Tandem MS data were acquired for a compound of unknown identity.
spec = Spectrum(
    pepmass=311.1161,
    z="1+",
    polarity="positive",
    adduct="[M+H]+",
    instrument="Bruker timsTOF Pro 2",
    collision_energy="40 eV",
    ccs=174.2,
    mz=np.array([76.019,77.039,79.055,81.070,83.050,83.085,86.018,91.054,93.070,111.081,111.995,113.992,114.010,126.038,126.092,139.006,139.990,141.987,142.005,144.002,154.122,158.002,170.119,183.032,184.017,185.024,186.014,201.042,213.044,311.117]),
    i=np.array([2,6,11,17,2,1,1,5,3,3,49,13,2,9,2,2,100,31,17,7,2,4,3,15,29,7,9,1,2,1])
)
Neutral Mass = 310.1084
Precursor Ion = C15H20ClN2O3+
Fragments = 184.017 C8H7ClNO2+; 142.005 C6H5ClNO+; 139.990 C6H3ClNO+; 111.995 C5H3ClN+; 81.070 C6H9+
Formula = C15H19ClN2O3
Rdbe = 7
Groups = amide, pyridine, aryl chloride
Smiles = O=C(c1cncc(Cl)c1)N1CCOCC2(CCOCC2)C1
Name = 11-(5-chloropyridine-3-carbonyl)-3,8-dioxa-11-azaspiro[5.6]dodecane
